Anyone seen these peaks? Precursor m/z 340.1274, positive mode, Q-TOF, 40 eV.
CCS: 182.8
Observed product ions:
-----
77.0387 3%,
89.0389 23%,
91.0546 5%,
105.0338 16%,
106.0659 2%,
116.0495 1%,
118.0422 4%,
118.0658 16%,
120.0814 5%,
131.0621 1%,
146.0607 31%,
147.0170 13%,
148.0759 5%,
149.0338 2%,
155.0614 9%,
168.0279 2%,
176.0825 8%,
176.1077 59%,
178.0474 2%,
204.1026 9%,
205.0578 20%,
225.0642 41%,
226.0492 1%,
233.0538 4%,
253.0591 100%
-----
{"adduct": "[M+H]+", "formula": "C16H16F3N3O2", "groups": "amide, alcohol, benzene ring, pyrazole, trifluoromethyl", "smiles": "O=C(c1ccc(Cn2ccc(C(F)(F)F)n2)cc1)N1CC(CO)C1"}
